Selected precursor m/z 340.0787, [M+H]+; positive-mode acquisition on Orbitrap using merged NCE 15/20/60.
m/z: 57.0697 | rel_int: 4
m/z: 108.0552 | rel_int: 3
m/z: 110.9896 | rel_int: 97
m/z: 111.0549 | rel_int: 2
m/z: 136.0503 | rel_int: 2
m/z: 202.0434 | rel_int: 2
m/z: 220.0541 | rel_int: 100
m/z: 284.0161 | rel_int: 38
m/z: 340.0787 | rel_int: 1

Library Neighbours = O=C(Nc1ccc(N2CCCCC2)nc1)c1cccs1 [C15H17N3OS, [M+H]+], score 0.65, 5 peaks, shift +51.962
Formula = C14H17N3O3S2
Fragments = 284.0161 C10H10N3O3S2+; 220.0541 C10H10N3OS+; 110.9896 C5H3OS+; 57.0697 C4H9+
Smiles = CC(C)(C)n1nc2c(c1NC(=O)c1cccs1)CS(=O)(=O)C2
